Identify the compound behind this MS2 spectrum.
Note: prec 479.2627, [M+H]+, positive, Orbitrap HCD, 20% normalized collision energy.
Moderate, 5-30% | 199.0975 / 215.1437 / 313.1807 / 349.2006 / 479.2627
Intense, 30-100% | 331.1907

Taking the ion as [M+H]+, the neutral mass is 479.2627 - 1.0073 = 478.2554 Da.
83 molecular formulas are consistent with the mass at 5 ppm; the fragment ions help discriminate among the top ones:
C27H39FO4S +0.2 ppm, 100%
C20H31FN10O3 -2.2 ppm, 100%
C26H38O8 -2.6 ppm, 100%
Fragment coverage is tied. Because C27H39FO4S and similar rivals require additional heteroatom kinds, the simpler C26H38O8 is chosen (-2.6 ppm; RDBE 8).
Product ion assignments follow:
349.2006 C20H29O5+, loss of C6H10O3
331.1907 C20H27O4+, loss of C6H12O4
313.1807 C20H25O3+, loss of C6H14O5
215.1437 C15H19O+, loss of C11H20O7
199.0975 C10H15O4+, loss of C16H24O4
For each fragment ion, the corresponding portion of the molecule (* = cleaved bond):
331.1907 *C1C(*)C2(C)C(CCCC23CO3)C2(C)CCC3(COC(=O)C3)OC12C
Our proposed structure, CC(=O)OC1C(OC(=O)C(C)C)C2(C)OC3(CCC2(C)C2CCCC4(CO4)C12C)COC(=O)C3, matches the formula C26H38O8.
